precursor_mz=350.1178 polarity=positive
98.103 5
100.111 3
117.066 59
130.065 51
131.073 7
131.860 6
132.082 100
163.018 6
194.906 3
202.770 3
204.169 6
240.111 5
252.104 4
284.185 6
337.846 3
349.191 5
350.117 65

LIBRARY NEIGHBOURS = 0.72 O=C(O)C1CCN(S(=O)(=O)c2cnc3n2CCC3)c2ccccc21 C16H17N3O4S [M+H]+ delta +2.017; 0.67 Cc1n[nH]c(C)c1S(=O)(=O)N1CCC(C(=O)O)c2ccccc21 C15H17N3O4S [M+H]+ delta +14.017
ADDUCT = [M+H]+
NEUTRAL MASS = 349.1096
FORMULA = C16H19N3O4S
SMILES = CS(=O)(=O)NCc1ccc(C(=O)NCc2ccc3c(c2)CNC3)o1
INSTRUMENT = Bruker timsTOF Pro 2
COLLISION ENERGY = stepped 20/40/60 eV
CCS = 197.2
